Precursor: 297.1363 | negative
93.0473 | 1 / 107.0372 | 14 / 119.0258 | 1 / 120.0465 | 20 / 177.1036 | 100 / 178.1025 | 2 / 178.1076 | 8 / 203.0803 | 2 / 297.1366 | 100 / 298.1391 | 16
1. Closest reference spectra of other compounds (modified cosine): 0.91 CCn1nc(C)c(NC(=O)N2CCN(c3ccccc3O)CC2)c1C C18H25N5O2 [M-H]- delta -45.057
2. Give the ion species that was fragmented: [M-H]-
3. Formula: C16H18N4O2
4. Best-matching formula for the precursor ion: C16H17N4O2-
5. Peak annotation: 177.1036 C10H13N2O-; 120.0465 C7H6NO-
6. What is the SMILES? O=C(Nc1ccncc1)N1CCN(c2ccc(O)cc2)CC1
7. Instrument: Bruker timsTOF Pro 2
8. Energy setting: 20 eV
9. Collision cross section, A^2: 178.4
